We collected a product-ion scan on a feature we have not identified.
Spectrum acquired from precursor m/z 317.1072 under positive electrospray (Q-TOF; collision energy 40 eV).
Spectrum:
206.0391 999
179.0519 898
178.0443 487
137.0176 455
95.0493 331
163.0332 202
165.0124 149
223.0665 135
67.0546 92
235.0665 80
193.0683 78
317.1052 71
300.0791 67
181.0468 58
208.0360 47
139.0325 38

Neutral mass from [M+H]+: 317.1072 - 1.0073 = 316.0999 Da.
61 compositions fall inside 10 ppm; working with C15H16N4O2S (+1.7 ppm; RDBE 10).
Fragment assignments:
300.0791 C15H14N3O2S+, loss of ammonia (H3N)
235.0665 C10H11N4OS+, loss of C5H6O
223.0665 C9H11N4OS+, loss of C6H6O
206.0391 C9H8N3OS+, loss of C6H9NO
178.0443 C8H8N3S+, loss of C7H9NO2
163.0332 C8H7N2S+, loss of C7H10N2O2
95.0493 C6H7O+, loss of C9H10N4OS
67.0546 C5H7+, loss of C10H10N4O2S
Portions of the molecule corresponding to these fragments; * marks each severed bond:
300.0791 *c1nc(C)nc2sc(C(=O)NCCc3ccco3)c(C)c12
235.0665 *CNC(=O)c1sc2nc(C)nc(N)c2c1C
223.0665 *NC(=O)c1sc2nc(C)nc(N)c2c1C
206.0391 *C(=O)c1sc2nc(C)nc(N)c2c1C
The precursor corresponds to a C15H16N4O2S species with structure Cc1nc(N)c2c(C)c(C(=O)NCCc3ccco3)sc2n1.
